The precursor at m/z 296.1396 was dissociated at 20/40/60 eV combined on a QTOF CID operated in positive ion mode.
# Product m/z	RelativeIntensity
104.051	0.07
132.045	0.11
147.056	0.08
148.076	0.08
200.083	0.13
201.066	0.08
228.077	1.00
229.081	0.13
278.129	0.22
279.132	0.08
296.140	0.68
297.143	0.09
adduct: [M+H]+
formula: C17H17N3O2
precursor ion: C17H18N3O2+
fragments: 278.129 C17H16N3O+; 228.077 C12H10N3O2+; 200.083 C11H10N3O+; 148.076 C9H10NO+; 132.045 C8H6NO+
smiles: N#CC1(C(=O)Nc2ccc3c(c2)CC(=O)N3)CC12CCCC2
